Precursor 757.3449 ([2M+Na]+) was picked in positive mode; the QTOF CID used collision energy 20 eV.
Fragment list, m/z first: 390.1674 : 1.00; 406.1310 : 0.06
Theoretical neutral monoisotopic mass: 367.1784. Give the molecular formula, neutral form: C22H25NO4. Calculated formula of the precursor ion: C44H50N2NaO8+. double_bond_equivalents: 11.
